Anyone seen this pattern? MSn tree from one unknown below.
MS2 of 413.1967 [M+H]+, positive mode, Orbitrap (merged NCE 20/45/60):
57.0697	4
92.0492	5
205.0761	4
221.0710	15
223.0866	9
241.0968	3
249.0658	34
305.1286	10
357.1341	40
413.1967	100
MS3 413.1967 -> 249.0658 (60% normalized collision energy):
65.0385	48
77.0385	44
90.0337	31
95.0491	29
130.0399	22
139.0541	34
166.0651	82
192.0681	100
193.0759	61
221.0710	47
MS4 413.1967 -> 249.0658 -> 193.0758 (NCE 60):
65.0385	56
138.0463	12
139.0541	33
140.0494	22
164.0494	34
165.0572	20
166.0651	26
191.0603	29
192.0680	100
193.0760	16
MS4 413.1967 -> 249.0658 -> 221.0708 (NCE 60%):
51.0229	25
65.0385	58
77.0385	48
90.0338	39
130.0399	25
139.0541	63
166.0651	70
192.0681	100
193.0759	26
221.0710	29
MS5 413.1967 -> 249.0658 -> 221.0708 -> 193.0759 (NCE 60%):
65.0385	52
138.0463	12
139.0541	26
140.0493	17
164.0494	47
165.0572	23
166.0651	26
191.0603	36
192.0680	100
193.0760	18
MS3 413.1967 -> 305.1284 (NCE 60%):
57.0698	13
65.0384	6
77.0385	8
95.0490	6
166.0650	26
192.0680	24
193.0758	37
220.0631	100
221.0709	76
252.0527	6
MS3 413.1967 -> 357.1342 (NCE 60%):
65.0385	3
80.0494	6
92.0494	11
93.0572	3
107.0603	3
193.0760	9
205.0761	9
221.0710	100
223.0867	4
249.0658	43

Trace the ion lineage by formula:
C25H25N4O2+ -(C10H16N2)-> C15H9N2O2+ -(C2O2)-> C13H9N2+
C25H25N4O2+ -(C10H16N2)-> C15H9N2O2+ -(CO)-> C14H9N2O+ -(CO)-> C13H9N2+
C25H25N4O2+ -(C6H8N2)-> C19H17N2O2+
C25H25N4O2+ -(C4H8)-> C21H17N4O2+
Proposed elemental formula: C25H24N4O2. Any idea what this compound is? 4-[4-(2-METHYLPROPYL)-3-OXO-3,4-DIHYDROQUINOXALIN-2-YL]-N-[(PYRIDIN-4-YL)METHYL]BENZAMIDE. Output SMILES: CC(C)Cn1c(=O)c(-c2ccc(C(=O)NCc3ccncc3)cc2)nc2ccccc21.
